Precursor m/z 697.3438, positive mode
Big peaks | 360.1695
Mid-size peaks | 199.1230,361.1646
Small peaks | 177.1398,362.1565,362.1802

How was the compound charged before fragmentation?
[2M+Na]+
Neutral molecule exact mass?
337.1790
Which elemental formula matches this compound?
C20H23N3O2
Give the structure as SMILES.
O=C(NC1COc2ccccc21)N1CCN(Cc2ccccc2)CC1
Instrument:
Bruker timsTOF Pro 2
Collision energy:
20/40/60 eV combined
CCS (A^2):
268.7
